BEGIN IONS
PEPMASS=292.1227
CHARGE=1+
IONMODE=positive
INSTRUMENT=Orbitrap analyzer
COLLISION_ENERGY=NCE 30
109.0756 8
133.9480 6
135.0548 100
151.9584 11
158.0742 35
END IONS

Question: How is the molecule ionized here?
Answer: [M+H]+
Question: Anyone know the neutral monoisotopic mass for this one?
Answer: 291.1154
Question: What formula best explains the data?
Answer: C13H17N5OS
Question: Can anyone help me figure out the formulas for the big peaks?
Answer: 158.0742 C6H12N3S+, 135.0548 C7H7N2O+, 109.0756 C6H9N2+
Question: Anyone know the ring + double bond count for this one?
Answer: 8
Question: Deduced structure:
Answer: C(NC(=O)Nc1nc(C(C)(C)C)ns1)c1cccnc1
